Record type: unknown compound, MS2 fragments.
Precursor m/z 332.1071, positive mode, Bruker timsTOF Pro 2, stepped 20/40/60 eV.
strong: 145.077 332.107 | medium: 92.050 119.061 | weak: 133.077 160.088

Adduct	[M+H]+
Formula	C16H17N3O3S
Groups	methoxy, sulfonamide, benzene ring, pyridine, imidazole
Smiles	COc1ccc(S(=O)(=O)NCc2cn3ccc(C)cc3n2)cc1
Name	4-methoxy-N-({7-methylimidazo[1,2-a]pyridin-2-yl}methyl)benzene-1-sulfonamide
